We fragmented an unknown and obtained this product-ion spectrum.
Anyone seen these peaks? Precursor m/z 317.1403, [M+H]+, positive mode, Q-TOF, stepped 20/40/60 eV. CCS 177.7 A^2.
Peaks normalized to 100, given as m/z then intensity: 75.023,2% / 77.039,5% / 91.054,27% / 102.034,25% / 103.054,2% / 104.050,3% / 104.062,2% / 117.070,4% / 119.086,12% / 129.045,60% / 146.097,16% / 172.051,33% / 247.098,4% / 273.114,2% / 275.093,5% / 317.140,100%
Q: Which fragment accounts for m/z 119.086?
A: C9H11+
Q: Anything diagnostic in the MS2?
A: 91.054 = benzyl/tropylium, 77.039 = phenyl
Q: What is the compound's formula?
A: C19H16N4O
Q: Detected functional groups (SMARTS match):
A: benzene ring, pyrimidine
Q: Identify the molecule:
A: 3-[4-(propan-2-yl)phenyl]-2H-[1,2,4]triazino[2,3-c]quinazolin-2-one
Q: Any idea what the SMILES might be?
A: CC(C)c1ccc(-c2nn3cnc4ccccc4c3nc2=O)cc1
